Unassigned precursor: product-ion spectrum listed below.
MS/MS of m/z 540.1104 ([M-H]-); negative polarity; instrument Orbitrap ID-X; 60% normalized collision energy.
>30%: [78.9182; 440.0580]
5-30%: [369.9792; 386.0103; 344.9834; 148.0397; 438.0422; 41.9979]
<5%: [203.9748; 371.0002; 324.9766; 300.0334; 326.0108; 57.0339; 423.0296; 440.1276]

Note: [M-H]- assumed; M = 540.1104 + 1.0073 = 541.1177 Da.
Elemental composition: C27H26BrF2N3O2, +0.1 ppm, RDBE 15.
What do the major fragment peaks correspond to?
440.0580 C22H17BrF2N3-, loss of a Boc group, as isobutene + CO2 (C5H8O2)
438.0422 C22H15BrF2N3-, loss of C5H10O2
386.0103 C18H11BrF2N3-, loss of C9H14O2
371.0002 C18H10BrF2N2-, loss of C9H15NO2
369.9792 C17H7BrF2N3-, loss of C10H18O2
344.9834 C16H8BrF2N2-, loss of C11H17NO2
324.9766 C16H7BrFN2-, loss of C11H18FNO2
41.9979 CNO-, loss of C26H25BrF2N2O; cyanate
Substructure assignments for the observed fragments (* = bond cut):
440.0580 *N1CC2(CC2)CC1c1ncc(-c2ccc3c(c2)C(F)(F)c2cc(Br)ccc2-3)[nH]1
438.0422 *N1CC2(CC2)CC1c1ncc(-c2ccc3c(c2)C(F)(F)c2cc(Br)ccc2-3)[nH]1
371.0002 *CC(*)c1ncc(-c2ccc3c(c2)C(F)(F)c2cc(Br)ccc2-3)[nH]1
344.9834 *c1ncc(-c2ccc3c(c2)C(F)(F)c2cc(Br)ccc2-3)[nH]1
In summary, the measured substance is CC(C)(C)OC(=O)N1CC2(CC2)CC1c1ncc(-c2ccc3c(c2)C(F)(F)c2cc(Br)ccc2-3)[nH]1, of composition C27H26BrF2N3O2.
